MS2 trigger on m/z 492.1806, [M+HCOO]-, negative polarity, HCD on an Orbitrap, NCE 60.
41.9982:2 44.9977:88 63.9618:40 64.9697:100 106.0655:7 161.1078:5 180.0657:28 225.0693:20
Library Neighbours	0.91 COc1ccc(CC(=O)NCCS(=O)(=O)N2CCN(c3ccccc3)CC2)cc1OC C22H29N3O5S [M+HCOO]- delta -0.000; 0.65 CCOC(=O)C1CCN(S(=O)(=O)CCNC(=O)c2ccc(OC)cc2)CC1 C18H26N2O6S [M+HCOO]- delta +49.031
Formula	C22H29N3O5S
Fragments	225.0693 C10H13N2O2S-, 64.9697 HO2S-, 63.9618 O2S-
Smiles	COc1cc(OC)cc(C(=O)NCCCS(=O)(=O)N2CCN(c3ccccc3)CC2)c1
